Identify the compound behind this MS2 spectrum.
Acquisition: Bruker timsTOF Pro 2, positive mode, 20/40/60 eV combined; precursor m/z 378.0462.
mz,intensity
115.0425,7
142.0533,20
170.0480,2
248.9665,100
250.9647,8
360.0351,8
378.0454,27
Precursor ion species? [M+H]+. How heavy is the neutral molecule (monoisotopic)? 377.0375. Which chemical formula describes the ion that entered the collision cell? C16H17BrN3O3+. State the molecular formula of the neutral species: C16H16BrN3O3. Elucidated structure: O=C(O)C1CCCN(C(=O)c2ccn(-c3cccc(Br)c3)n2)C1. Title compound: 1-[1-(3-bromophenyl)-1H-pyrazole-3-carbonyl]piperidine-3-carboxylic acid.
